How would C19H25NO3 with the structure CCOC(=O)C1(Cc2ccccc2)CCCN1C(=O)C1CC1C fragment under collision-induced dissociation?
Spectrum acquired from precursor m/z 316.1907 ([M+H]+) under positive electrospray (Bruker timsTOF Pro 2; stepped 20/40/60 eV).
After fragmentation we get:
moderate (5-30%): [83.049 [C5H7O+] / 132.081 [C9H10N+] / 234.149 [C14H20NO2+] / 242.154 [C16H20NO+] / 316.191 [C19H26NO3+]]
major (30-100%): [160.113 [C11H14N+]]
